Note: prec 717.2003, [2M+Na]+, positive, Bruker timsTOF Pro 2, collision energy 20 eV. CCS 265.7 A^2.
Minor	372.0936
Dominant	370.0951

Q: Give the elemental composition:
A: C15H17N5O3S
